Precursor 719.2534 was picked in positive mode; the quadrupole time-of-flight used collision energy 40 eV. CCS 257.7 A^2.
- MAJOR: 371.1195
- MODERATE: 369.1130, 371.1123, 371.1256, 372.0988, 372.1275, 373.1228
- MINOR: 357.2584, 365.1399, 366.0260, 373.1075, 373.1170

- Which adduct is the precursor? [2M+Na]+
- Assigned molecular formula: C18H21FN2O2S
